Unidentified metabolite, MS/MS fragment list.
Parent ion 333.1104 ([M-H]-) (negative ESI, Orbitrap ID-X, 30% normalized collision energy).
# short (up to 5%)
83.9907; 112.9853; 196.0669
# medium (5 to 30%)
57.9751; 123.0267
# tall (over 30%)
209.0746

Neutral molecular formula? C17H22N2OS2
Structure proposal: O=C1C(CSCc2ccccc2)NC(=S)N1C1CCCCC1
